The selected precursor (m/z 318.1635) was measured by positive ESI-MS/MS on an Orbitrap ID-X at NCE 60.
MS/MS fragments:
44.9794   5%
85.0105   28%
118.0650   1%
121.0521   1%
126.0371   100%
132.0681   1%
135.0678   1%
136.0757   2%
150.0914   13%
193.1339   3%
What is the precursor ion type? [M+H]+
What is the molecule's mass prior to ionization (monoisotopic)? 317.1562
What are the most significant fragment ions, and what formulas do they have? 150.0914 C9H12NO+, 126.0371 C6H8NS+
What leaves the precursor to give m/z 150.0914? C8H12N2S
Which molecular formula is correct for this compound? C17H23N3OS
Q: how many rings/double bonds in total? 8
Moieties: methoxy, tertiary amine, aniline nitrogen, benzene ring, piperazine, thiazole
Assigned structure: COc1ccccc1N1CCN(Cc2sc(C)nc2C)CC1
So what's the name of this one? 1-[(2,4-dimethyl-1,3-thiazol-5-yl)methyl]-4-(2-methoxyphenyl)piperazine
